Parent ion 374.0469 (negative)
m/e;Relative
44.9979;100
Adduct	[M+HCOO]-
Candidate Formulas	C14H16ClNO4S (-0.5 ppm), C14H14Cl2FN3O (-3.3 ppm), C9H16ClF4NO3S (+3.5 ppm); 44 CHNOPSFCl formulas within 5 ppm
Formula	C14H16ClNO4S
Smiles	O=S(=O)(c1ccc(Cl)c2ccccc12)N(CCO)CCO
Instrument	Orbitrap ID-X
Collision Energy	NCE 60
